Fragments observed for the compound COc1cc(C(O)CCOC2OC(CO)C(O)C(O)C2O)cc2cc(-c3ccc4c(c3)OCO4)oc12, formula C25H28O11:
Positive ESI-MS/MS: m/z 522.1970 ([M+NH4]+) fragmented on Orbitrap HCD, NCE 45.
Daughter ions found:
strong (>30%): 281.118
medium (5-30%): 281.082 279.102 251.107 309.113 149.024 223.112 268.074 307.098
weak (<5%): 135.044 291.102 197.097 249.092 295.098 57.070 294.090 250.099
